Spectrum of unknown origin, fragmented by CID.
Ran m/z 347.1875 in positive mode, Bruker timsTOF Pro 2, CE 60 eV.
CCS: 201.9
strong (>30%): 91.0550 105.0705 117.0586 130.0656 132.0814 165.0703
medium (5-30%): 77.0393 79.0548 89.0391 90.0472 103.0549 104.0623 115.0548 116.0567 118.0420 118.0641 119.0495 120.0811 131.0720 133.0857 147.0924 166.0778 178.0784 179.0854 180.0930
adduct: [M+H]+
formula: C21H22N4O
smiles: NC1CN(C(=O)c2ccc(Cn3ccnc3)cc2)CC1c1ccccc1
name: (3S,4R)-1-{4-[(1H-imidazol-1-yl)methyl]benzoyl}-4-phenylpyrrolidin-3-amine
